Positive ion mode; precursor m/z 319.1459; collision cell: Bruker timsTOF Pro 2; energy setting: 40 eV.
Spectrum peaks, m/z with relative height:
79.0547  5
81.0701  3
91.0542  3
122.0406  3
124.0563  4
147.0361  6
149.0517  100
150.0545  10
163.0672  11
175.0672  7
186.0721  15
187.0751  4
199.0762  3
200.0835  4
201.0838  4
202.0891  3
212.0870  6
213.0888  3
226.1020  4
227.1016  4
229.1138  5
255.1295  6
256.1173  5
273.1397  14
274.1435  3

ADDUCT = [M+H]+
NEUTRAL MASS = 318.1380
PRECURSOR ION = C17H20FN2O3+
FRAGMENTS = 273.1397 C16H18FN2O+, 255.1295 C16H16FN2+, 212.0870 C14H11FN+, 186.0721 C12H9FN+, 175.0672 C10H8FN2+, 163.0672 C9H8FN2+, 149.0517 C8H6FN2+, 147.0361 C8H4FN2+
NEUTRAL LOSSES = CH2O2 (formic acid (or H2O + CO)) to 273.1397
FORMULA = C17H19FN2O3
SMILES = N#Cc1c(F)cccc1N1CCC(C2CCC(C(=O)O)O2)CC1
